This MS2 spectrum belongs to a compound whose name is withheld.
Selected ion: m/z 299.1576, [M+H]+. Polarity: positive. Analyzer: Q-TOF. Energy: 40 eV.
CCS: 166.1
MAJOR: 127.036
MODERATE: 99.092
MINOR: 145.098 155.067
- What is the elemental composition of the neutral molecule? C15H20F2N2O2
- In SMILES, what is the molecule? OC(=O)CN1CCN(C(CC)c2ccc(F)cc2F)CC1
- Molecule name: 2-{4-[1-(2,4-difluorophenyl)propyl]piperazin-1-yl}acetic acid
